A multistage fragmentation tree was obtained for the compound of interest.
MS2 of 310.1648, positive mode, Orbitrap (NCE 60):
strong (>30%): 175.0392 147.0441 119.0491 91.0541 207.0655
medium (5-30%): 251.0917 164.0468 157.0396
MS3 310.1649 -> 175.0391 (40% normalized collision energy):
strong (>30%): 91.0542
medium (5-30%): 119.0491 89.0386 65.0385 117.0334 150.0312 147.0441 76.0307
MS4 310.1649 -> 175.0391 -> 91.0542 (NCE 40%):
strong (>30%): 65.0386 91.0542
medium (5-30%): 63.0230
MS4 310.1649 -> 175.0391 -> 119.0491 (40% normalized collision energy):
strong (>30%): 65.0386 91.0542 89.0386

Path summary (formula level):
C16H24NO5+ -(C6H17NO2)-> C10H7O3+ -(C3O3)-> C7H7+
C16H24NO5+ -(C6H17NO2)-> C10H7O3+ -(C2O2)-> C8H7O+
How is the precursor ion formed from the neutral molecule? [M]+
Elemental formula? C16H24NO5+
Based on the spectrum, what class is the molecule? Cinnamic acids and derivatives / Hydroxycinnamic acids and derivatives
NP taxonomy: Shikimates and Phenylpropanoids; Phenylpropanoids (C6-C3)
Suggested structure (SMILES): COc1cc(C=CC(=O)OCC[N+](C)(C)C)cc(OC)c1O
Which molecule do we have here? sinapine iodide
